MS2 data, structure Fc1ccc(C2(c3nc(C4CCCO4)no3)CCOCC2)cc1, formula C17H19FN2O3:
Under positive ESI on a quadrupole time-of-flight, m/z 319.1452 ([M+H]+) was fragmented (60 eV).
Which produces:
	'71.0489': 32 C4H7O+
	'109.0469': 100 C7H6F+
	'115.0564': 50
	'123.0633': 58 C8H8F+
	'133.0466': 50 C9H6F+
